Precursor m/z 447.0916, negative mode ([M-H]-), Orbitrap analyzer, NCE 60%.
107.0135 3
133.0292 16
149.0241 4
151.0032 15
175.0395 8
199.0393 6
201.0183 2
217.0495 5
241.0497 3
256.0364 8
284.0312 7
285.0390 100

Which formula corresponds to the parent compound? C21H20O11
Molecular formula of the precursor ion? C21H19O11-
Fragment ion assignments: 285.0390 C15H9O6-, 284.0312 C15H8O6-, 256.0364 C14H8O5-, 217.0495 C12H9O4-, 175.0395 C10H7O3-, 151.0032 C7H3O4-, 149.0241 C8H5O3-, 133.0292 C8H5O2-
Which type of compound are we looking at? Flavonoids / Flavonoid glycosides
Origin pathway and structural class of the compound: Shikimates and Phenylpropanoids; Flavonoids
Please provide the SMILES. Oc1cc(-c2cc(=O)c3c(O)cc(O)cc3o2)ccc1OC1OC(CO)C(O)C(O)C1O
Compound: luteolin-4'-o-glucoside
